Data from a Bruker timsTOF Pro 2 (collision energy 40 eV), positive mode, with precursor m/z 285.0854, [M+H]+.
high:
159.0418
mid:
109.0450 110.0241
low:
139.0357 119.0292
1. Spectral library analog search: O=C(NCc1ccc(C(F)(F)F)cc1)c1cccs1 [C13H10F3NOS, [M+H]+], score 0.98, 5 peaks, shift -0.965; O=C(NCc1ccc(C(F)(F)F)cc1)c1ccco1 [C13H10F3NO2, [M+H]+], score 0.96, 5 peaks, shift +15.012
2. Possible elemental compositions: C9H21N2O2PS2 (-0.3 ppm), C6H11F3N8S (+0.6 ppm), C8H17FN4O2S2 (+1.5 ppm), C13H11F3N2O2 (+3.0 ppm); 40 CHNOPSFCl formulas within 10 ppm
3. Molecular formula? C13H11F3N2O2
4. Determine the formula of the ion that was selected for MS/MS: C13H12F3N2O2+
5. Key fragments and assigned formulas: 159.0418 C8H6F3+; 110.0241 C5H4NO2+; 109.0450 C7H6F+
6. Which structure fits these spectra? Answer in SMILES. Cc1nc(C(=O)NCc2ccc(C(F)(F)F)cc2)co1
